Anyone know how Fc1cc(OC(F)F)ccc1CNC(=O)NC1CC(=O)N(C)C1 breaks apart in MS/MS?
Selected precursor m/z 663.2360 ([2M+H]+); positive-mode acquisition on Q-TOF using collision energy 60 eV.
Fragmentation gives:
strong (>30%): 98.061
medium (5-30%): 115.087 125.041
weak (<5%): 99.058
